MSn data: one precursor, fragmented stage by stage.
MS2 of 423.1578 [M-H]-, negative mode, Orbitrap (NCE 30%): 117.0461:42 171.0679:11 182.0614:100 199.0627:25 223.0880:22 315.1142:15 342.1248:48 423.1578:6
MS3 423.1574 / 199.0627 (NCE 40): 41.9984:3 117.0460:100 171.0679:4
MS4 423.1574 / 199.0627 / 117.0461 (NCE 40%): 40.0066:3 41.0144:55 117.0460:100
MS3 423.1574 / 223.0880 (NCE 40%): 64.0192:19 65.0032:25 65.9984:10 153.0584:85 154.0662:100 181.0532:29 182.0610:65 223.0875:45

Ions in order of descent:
C24H19N6O2-, minus C14H12N2O gives C10H7N4O-, minus C3H2N2O gives C7H5N2-
C24H19N6O2-, minus C10H8N4O gives C14H11N2O-
1. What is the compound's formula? C24H20N6O2
2. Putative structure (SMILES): c12c(C(=O)NCc3nncn3-c3ccccc3)cc(-c3ccc(C)cc3)nc1onc2C
